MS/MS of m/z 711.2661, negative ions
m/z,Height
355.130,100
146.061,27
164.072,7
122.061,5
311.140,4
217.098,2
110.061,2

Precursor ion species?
[2M-H]-
Mass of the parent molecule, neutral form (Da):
356.1372
Identify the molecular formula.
C19H20N2O5
Determine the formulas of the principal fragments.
355.130 C19H19N2O5-; 311.140 C18H19N2O3-; 164.072 C9H10NO2-; 146.061 C9H8NO-; 122.061 C7H8NO-
Identify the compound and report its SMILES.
Cc1oc(CNC(=O)CCN2C(=O)CCc3ccccc32)cc1C(=O)O
Which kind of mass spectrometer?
Bruker timsTOF Pro 2
Which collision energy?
20/40/60 eV combined
Collision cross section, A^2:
269.0
